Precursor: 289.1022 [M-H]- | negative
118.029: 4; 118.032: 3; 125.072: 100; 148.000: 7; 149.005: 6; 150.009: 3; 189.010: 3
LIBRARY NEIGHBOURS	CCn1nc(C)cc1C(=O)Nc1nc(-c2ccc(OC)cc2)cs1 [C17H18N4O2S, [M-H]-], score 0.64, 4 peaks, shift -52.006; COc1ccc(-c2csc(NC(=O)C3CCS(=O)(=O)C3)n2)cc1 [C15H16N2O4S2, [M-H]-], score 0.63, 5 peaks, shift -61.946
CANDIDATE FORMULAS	C23H14 (-0.3 ppm), C12H19FN2O3S (-1.9 ppm), C15H18N2O2S (+2.0 ppm); 37 CHNOPSFCl formulas within 10 ppm
FORMULA	C15H18N2O2S
PRECURSOR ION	C15H17N2O2S-
GROUPS	amide; methoxy; benzene ring; thiazole
SMILES	c1cc(OC)ccc1-c1csc(NC(=O)C(C)(C)C)n1
NAME	N-[4-(4-methoxyphenyl)-1,3-thiazol-2-yl]-2,2-dimethylpropanamide
INSTRUMENT	Bruker timsTOF Pro 2
COLLISION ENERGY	60 eV
CCS	177.3
